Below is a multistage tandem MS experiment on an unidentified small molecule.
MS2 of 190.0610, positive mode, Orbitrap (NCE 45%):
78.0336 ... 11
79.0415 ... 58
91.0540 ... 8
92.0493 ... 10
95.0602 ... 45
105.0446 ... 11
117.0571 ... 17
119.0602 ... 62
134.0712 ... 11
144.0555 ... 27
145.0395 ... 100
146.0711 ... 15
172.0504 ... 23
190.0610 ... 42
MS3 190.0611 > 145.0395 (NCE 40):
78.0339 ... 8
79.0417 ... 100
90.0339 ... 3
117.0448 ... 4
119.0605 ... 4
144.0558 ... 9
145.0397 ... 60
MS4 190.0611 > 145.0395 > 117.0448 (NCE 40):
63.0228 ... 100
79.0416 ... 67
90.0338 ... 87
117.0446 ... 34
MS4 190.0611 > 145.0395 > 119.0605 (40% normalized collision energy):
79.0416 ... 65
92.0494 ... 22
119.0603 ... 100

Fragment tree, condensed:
C9H8N3O2+ -(CH3NO)-> C8H5N2O+ -(CO)-> C7H5N2+
Which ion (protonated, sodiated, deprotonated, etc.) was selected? [M+H]+
Provide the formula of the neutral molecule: C9H7N3O2
Annotated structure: O=C(O)c1cnn(-c2ccncc2)c1
